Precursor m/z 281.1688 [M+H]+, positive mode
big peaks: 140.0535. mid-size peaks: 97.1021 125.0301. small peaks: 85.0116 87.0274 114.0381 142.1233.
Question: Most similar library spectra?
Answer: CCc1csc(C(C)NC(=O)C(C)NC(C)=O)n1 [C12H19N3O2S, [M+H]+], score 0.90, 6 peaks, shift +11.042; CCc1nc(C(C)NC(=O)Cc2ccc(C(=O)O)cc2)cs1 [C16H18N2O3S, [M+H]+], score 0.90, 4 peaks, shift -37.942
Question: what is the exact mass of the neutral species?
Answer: 280.1609
Question: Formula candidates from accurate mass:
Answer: C15H24N2OS (+2.1 ppm), C20H21F (-4.3 ppm), C12H22F2N2O3 (+6.0 ppm); 16 CHNOPSFCl formulas within 10 ppm
Question: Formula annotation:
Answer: C15H24N2OS
Question: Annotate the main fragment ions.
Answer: 140.0535 C7H10NS+, 125.0301 C6H7NS+, 97.1021 C7H13+
Question: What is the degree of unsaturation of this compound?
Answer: 5
Question: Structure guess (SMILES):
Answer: CCc1csc(C(C)NC(=O)C2CCC(C)CC2)n1
Question: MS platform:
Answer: Bruker timsTOF Pro 2
Question: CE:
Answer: 40 eV
Question: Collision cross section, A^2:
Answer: 170.7
